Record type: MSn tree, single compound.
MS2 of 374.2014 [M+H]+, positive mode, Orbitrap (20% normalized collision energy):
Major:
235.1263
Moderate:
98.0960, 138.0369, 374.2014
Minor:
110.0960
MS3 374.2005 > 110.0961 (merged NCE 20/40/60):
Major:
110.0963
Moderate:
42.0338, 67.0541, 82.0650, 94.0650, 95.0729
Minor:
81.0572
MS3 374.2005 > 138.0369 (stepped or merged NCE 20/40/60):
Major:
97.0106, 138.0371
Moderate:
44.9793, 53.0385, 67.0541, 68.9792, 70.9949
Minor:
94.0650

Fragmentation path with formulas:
C19H28N5OS+ -(C12H16N4OS)-> C7H12N+
C19H28N5OS+ -(C12H20N4O)-> C7H8NS+
formula	C19H27N5OS
smiles	COc1nccnc1N(C)CC1CCN(Cc2nc3c(s2)CCC3)CC1
